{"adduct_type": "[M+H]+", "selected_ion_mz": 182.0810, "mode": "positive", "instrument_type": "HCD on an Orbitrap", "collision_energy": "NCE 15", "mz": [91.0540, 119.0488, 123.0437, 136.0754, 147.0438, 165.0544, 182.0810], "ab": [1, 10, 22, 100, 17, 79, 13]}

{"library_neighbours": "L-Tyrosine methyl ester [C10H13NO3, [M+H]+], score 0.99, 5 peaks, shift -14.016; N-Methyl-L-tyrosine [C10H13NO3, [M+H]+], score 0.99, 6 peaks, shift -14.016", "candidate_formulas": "C7H13F2NS (+0.3 ppm), C9H11NO3 (-0.9 ppm), C4H12ClN5O (+3.8 ppm)", "formula": "C9H11NO3", "diagnostic_ions": "136.0754 = tyrosine immonium", "name": "L-tyrosine", "smiles": "NC(Cc1ccc(O)cc1)C(=O)O"}
